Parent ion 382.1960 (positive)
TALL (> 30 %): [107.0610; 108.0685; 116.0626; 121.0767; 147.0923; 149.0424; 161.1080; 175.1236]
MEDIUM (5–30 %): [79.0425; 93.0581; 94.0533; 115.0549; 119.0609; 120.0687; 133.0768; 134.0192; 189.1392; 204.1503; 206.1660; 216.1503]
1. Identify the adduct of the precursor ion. [M+H]+
2. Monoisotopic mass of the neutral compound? 381.1875
3. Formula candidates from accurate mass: C22H27N3OS (+3.3 ppm), C17H33FNO3PS (-4.1 ppm), C16H27ClF3N5 (-5.2 ppm), C19H31N3OS2 (-5.6 ppm), C16H29ClF5NO (+7.7 ppm); 64 CHNOPSFCl formulas within 10 ppm
4. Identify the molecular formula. C22H27N3OS
5. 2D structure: O=C(NCCC1CCN(c2ccncc2)CC1)C1CCSc2ccccc21
6. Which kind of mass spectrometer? Bruker timsTOF Pro 2
7. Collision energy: 60 eV
